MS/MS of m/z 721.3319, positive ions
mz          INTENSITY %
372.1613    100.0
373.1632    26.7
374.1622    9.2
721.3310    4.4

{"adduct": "[2M+Na]+", "formula": "C19H27NO3S", "fragments": "372.1613 C19H27NNaO3S+", "instrument": "Bruker timsTOF Pro 2", "collision_energy": "20 eV", "ccs": "284.7"}
